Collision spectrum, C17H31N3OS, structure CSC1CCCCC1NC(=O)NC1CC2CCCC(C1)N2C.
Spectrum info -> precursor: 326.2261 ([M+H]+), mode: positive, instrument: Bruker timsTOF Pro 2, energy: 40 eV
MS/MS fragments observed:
S above 30% of base peak at m/z 181.134 [C10H17N2O+].
M 5-30% at m/z 138.129 [C9H16N+],326.227 [C17H32N3OS+],129.074 [C7H13S+],81.071 [C6H9+],146.101 [C7H16NS+],79.056 [C6H7+],112.113 [C7H14N+].
W below 5% at m/z 124.113 [C8H14N+],98.097 [C6H12N+],107.086 [C8H11+].
CCS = 190.7
